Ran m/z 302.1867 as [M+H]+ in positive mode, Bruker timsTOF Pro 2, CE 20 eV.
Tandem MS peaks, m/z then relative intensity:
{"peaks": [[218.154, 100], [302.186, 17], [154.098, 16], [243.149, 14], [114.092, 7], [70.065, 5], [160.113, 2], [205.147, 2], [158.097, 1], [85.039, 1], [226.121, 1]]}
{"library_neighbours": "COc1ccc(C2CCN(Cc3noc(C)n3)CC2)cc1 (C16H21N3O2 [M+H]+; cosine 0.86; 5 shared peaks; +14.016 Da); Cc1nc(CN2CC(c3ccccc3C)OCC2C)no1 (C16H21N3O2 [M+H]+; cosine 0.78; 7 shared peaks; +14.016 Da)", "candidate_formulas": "C9H25ClFN7O (+0.4 ppm), C10H23N9S (-1.0 ppm), C17H23N3O2 (+1.3 ppm), C12H24ClN7 (+4.2 ppm); 15 CHNOPSFCl formulas within 10 ppm", "formula": "C17H23N3O2", "precursor_ion": "C17H24N3O2+", "fragments": "218.154 C14H20NO+; 154.098 C7H12N3O+; 114.092 C6H12NO+; 70.065 C4H8N+", "rdbe": "8", "groups": "tertiary amine, benzene ring, morpholine", "smiles": "Cc1ccc(C)c(C2CN(Cc3nnc(C)o3)C(C)CO2)c1"}
